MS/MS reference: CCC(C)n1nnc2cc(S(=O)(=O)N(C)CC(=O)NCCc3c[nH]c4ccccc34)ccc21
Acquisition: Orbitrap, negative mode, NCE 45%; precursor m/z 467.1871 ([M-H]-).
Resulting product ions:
M/Z = 238.0657 118.0407 210.0593 260.1518 411.1260 146.0973 63.9619 267.0922
Abund = 100 33 8 6 6 5 4 3
